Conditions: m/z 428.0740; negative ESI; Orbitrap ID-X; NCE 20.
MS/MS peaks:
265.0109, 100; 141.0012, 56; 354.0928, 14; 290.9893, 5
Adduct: [M-H]-
Neutral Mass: 429.0817
Formula: C20H19N3O4S2
Smiles: CCOc1ccc(NC(=O)CSc2ccc(S(=O)(=O)c3ccccc3)nn2)cc1
Name: 2-{[6-(BENZENESULFONYL)PYRIDAZIN-3-YL]SULFANYL}-N-(4-ETHOXYPHENYL)ACETAMIDE
